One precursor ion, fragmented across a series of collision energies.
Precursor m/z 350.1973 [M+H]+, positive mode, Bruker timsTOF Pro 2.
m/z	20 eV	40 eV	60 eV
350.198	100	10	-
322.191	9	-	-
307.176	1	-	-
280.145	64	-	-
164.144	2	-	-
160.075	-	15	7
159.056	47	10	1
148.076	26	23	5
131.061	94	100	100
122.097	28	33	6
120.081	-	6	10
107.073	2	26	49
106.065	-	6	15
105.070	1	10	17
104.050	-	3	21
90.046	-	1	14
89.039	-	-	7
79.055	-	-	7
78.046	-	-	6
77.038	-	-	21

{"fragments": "160.075 C10H10NO+; 148.076 C9H10NO+; 122.097 C8H12N+; 120.081 C8H10N+; 105.070 C8H9+; 90.046 C7H6+; 77.038 C6H5+", "formula": "C20H23N5O", "name": "N-(2,5-dimethylphenyl)-N-(propan-2-yl)-2-[4-(1H-1,2,3,4-tetrazol-1-yl)phenyl]acetamide", "smiles": "Cc1ccc(C)c(N(C(=O)Cc2ccc(-n3cnnn3)cc2)C(C)C)c1"}
